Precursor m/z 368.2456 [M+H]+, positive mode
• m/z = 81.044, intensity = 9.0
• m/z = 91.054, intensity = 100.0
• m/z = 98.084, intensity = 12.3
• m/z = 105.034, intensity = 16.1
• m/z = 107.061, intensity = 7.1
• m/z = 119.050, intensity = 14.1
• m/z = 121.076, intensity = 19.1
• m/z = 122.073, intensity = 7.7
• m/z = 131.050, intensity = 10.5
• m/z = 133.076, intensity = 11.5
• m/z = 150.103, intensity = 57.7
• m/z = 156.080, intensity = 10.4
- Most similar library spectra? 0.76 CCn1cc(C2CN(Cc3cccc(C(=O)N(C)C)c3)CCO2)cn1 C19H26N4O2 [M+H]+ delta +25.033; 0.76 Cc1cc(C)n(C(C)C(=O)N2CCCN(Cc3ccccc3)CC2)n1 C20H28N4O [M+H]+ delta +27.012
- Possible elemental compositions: C21H29N5O (+3.0 ppm), C18H35F2NO2S (+7.3 ppm), C13H28F3N9 (-9.9 ppm); 23 CHNOPSFCl formulas within 10 ppm
- Neutral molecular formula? C21H29N5O
- Groups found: amide; tertiary amine; benzene ring; piperidine; piperazine; pyrazole
- Annotated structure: CN1CCN(Cc2ccc(C(=O)N3CCCC(c4ccn[nH]4)C3)cc2)CC1
- MS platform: Bruker timsTOF Pro 2
- Which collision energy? 60 eV
- Collision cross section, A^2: 183.9
